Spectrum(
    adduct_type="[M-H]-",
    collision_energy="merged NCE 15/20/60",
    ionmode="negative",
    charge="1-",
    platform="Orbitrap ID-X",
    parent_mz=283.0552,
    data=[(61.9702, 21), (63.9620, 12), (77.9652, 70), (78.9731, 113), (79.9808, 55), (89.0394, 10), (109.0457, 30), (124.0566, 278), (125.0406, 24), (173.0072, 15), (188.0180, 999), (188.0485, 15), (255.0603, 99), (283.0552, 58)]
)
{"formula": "C12H13FN2O3S", "smiles": "O=S(=O)(NCCc1cnoc1)c1cccc(F)c1C"}
